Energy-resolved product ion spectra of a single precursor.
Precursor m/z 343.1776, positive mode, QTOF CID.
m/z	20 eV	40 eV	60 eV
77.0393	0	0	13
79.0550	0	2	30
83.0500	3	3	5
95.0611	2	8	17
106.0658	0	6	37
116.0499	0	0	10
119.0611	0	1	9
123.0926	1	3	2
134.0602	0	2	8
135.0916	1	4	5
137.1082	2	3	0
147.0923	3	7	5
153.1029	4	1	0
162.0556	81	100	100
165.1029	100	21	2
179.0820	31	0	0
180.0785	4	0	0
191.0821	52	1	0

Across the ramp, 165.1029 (C9H13N2O+) is the base peak at the low end and 162.0556 (C9H8NO2+) at the high end.
Q: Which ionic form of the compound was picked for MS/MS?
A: [M+H]+
Q: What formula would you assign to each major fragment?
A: 191.0821 C10H11N2O2+, 179.0820 C9H11N2O2+, 165.1029 C9H13N2O+, 162.0556 C9H8NO2+, 106.0658 C7H8N+, 95.0611 C5H7N2+
Q: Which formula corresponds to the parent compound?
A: C18H22N4O3
Q: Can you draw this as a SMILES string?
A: Cn1cc(C2OCCC2CNC(=O)c2ccc(C3CC3)nc2O)cn1
